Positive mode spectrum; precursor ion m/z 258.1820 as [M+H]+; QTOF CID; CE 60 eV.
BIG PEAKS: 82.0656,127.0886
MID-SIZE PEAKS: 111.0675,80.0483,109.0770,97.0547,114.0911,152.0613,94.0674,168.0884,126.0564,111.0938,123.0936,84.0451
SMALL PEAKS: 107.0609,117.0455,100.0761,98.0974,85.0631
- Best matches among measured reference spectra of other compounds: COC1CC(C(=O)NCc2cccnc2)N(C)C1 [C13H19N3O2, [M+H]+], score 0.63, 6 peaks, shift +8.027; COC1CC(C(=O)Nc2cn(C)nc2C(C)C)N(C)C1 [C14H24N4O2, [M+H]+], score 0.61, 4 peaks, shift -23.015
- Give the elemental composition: C12H23N3O3
- Peak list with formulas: 127.0886 C6H11N2O+, 114.0911 C6H12NO+, 111.0675 C6H9NO+, 109.0770 C6H9N2+, 97.0547 C5H7NO+, 94.0674 C6H8N+, 82.0656 C5H8N+, 80.0483 C5H6N+
- Compound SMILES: CNC(=O)C1(COC)CCCN1C(=O)CN(C)C
